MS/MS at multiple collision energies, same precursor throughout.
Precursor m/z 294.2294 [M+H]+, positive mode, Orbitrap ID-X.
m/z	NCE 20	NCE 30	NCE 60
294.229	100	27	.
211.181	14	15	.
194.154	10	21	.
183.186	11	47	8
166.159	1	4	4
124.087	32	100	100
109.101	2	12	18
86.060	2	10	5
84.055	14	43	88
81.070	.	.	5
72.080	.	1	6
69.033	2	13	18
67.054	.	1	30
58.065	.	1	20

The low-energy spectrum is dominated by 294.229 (C15H28N5O+), the high-energy spectrum by 124.087 (C6H10N3+).
Formula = C15H27N5O
Smiles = CC(C)(C(=O)NCC1CCC(CN)CC1)n1ccc(N)n1
